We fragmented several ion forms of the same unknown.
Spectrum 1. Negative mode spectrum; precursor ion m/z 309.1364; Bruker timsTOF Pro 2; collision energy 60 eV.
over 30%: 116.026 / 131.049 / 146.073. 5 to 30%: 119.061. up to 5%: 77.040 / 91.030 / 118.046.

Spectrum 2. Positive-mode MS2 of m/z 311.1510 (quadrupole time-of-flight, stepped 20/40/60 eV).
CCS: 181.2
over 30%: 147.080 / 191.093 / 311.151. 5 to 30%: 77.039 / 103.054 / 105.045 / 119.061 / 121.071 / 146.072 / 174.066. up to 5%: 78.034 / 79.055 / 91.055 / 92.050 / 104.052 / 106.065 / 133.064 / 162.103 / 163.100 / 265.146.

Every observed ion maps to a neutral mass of 310.1437 from 309.1364 as [M-H]-, 310.1437 from 311.1510 as [M+H]+.
What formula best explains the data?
C17H18N4O2
Fragment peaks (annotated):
from the [M+H]+ precursor, 191.093 C9H11N4O+, 174.066 C9H8N3O+, 146.072 C8H8N3+, 103.054 C8H7+, 77.039 C6H5+
SMILES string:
C(CO)(NC(=O)c1cc(C)nc2c1cnn2C)c1ccccc1
Which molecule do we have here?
N-(2-hydroxy-1-phenylethyl)-1,6-dimethyl-1H-pyrazolo[3,4-b]pyridine-4-carboxamide
